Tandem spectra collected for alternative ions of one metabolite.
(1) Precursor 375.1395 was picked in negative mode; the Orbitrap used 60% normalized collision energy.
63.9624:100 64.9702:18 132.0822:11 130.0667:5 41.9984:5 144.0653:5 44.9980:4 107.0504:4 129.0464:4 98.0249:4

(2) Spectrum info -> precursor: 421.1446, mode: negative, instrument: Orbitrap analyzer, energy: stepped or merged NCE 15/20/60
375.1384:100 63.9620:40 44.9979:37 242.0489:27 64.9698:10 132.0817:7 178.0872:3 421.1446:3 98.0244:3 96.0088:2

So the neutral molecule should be 376.1468 from 375.1395 as [M-H]-, 376.1464 from 421.1446 as [M+HCOO]-.
1. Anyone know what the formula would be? C19H24N2O4S
2. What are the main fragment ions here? from the [M-H]- precursor, 132.0822 C9H10N-, 130.0667 C9H8N-, 64.9702 HO2S-, 63.9624 O2S-, 41.9984 CNO-
3. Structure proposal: C1Cc2ccccc2N(C(=O)CNC(=O)C2CC23CCS(=O)(=O)CC3)C1
